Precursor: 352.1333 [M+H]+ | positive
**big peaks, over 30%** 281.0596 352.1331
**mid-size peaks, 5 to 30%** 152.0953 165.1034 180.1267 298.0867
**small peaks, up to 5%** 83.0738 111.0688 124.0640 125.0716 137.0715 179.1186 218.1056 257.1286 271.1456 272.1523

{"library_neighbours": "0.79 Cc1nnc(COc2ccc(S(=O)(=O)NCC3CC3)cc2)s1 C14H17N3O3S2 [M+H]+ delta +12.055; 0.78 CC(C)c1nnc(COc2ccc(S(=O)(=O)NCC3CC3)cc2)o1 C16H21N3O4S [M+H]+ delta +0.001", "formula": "C16H21N3O4S", "fragments": "298.0867 C12H16N3O4S+; 281.0596 C12H13N2O4S+", "groups": "sulfonamide, benzene ring", "smiles": "CC(C)c1nnc(COc2ccccc2S(=O)(=O)NCC2CC2)o1", "name": "N-(cyclopropylmethyl)-2-{[5-(propan-2-yl)-1,3,4-oxadiazol-2-yl]methoxy}benzene-1-sulfonamide", "instrument": "Bruker timsTOF Pro 2", "collision_energy": "20 eV", "ccs": "183.1"}
